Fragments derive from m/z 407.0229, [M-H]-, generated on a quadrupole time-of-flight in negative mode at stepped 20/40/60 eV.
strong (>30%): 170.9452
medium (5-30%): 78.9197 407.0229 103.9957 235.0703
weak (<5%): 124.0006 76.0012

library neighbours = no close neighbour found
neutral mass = 408.0296
formula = C15H16BrF3N2O3
smiles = O=C(NCC(F)(F)F)C(=O)N1CCC(Oc2cccc(Br)c2)CC1
